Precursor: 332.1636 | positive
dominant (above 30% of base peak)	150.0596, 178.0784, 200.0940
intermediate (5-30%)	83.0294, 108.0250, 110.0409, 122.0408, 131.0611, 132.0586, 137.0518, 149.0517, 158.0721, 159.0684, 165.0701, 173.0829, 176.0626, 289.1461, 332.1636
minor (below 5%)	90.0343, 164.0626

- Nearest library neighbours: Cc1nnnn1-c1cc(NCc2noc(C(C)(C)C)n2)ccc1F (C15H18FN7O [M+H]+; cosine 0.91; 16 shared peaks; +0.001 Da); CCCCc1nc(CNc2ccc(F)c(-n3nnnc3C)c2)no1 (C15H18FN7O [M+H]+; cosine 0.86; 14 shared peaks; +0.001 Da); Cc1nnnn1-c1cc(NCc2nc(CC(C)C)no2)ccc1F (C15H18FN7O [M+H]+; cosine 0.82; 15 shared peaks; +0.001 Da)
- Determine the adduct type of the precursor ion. [M+H]+
- Formula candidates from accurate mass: C15H18FN7O (+1.9 ppm), C22H21NO2 (-2.7 ppm), C15H26NO5P (+4.4 ppm), C15H21N7S (-4.8 ppm), C17H27ClFNS (+8.0 ppm); 44 CHNOPSFCl formulas within 10 ppm
- Identify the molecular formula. C15H18FN7O
- What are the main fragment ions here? 178.0784 C9H9FN3+, 176.0626 C9H7FN3+, 122.0408 C7H5FN+, 110.0409 C6H5FN+, 108.0250 C6H3FN+
- In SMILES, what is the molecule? Cc1nnnn1-c1cc(NCc2noc(CC(C)C)n2)ccc1F
- MS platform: Bruker timsTOF Pro 2
- Energy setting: 20/40/60 eV combined
- CCS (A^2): 183.6
